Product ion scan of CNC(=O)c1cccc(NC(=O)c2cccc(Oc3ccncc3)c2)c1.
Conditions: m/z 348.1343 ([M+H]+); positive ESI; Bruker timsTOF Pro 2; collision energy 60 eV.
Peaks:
96.0458:3 115.0555:25 140.0513:3 141.0579:6 142.0661:28 144.0468:3 154.0661:5 166.0661:4 170.0608:100 171.0684:99 198.0563:30 202.0668:3 242.0844:3 245.0730:5 259.0872:5 261.1024:3 273.0669:8 287.0823:5 289.0979:5
